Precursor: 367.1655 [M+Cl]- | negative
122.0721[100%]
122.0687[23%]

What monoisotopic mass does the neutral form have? 332.1961
Candidate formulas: C16H24N6O2 (+0.1 ppm), C8H26ClFN10O (-0.8 ppm), C21H26F2O (+2.8 ppm), C15H29ClN4O2 (-5.4 ppm), C16H26F6 (+6.7 ppm); 24 CHNOPSFCl formulas within 10 ppm
Formula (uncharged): C16H24N6O2
Any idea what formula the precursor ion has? C16H24ClN6O2-
Interpreted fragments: 122.0721 C6H8N3-
Suggested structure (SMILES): CCc1cc(NCC2CC(c3nn(C)c(=O)n3C)CC2O)ncn1
Instrument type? Bruker timsTOF Pro 2
Collision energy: 40 eV
Collision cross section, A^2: 193.5
